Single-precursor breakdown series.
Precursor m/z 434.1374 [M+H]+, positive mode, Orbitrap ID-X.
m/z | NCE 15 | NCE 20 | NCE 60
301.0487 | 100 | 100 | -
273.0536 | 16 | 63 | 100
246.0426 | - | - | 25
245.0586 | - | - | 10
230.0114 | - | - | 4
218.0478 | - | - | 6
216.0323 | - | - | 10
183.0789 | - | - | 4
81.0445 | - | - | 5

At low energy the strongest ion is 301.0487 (C14H10ClN4O2+), but at high energy 273.0536 (C13H10ClN4O+) outgrows it.
Note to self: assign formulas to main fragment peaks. 301.0487 C14H10ClN4O2+; 273.0536 C13H10ClN4O+; 245.0586 C12H10ClN4+. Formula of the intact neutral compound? C23H20ClN5O2. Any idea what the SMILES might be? Cc1nn(CC(=O)N2CCCc3ccccc32)c(=O)c2c1cnn2-c1cccc(Cl)c1.
